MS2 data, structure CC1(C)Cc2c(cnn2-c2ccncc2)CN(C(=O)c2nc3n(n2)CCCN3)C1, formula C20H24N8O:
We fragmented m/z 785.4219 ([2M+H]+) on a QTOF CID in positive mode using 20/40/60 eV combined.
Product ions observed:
172.0874	0.088 <C10H10N3+>;
393.2164	1.000 <C20H25N8O+>;
785.4230	0.062
CCS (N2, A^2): 265.6
